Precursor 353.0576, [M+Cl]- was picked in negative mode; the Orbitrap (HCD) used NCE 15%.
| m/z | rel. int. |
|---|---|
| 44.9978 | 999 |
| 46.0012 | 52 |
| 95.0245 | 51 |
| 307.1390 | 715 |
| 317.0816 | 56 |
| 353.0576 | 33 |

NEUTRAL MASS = 318.0884
CANDIDATE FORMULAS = C15H15ClN4O2 (-0.5 ppm), C13H11FN6O3 (+1.7 ppm), C10H12F2N6O4 (-1.9 ppm), C11H24FO3PS2 (-2.1 ppm), C11H21F2O4PS (+5.0 ppm); 38 CHNOPSFCl formulas within 5 ppm
FORMULA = C15H15ClN4O2
FRAGMENTS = 317.0816 C15H14ClN4O2-; 95.0245 C4H3N2O-
NEUTRAL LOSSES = ClH (hydrogen chloride) to 317.0816
RDBE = 10
SMILES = O=C(Nc1ccc(Cl)cc1)N1CCC(Oc2ccncn2)C1
